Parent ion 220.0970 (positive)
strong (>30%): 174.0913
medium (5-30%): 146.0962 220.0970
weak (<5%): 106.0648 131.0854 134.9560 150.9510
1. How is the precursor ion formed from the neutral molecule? [M+H]+
2. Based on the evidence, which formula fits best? C12H13NO3
3. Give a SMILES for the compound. O=C(O)Cc1ccc(N2CCCC2=O)cc1
4. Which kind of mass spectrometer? Orbitrap ID-X
5. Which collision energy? 30% (normalized)
